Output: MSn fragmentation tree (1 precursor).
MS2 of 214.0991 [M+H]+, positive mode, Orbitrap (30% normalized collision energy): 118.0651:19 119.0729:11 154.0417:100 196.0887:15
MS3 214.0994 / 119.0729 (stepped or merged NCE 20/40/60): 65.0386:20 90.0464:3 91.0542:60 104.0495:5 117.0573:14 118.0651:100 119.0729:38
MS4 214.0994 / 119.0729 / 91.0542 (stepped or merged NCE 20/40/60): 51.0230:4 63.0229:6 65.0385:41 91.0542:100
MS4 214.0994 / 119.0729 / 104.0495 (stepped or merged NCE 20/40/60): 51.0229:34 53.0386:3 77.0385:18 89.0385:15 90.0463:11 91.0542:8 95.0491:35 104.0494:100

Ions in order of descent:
C11H17ClNO+, minus C3H8ClO gives C8H9N+, minus CH2N gives C7H7+
C11H17ClNO+, minus C3H8ClO gives C8H9N+, minus CH3 gives C7H6N+
FORMULA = C11H16ClNO
SMILES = CC(C)NCC(O)c1ccccc1Cl
NAME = Clorprenaline
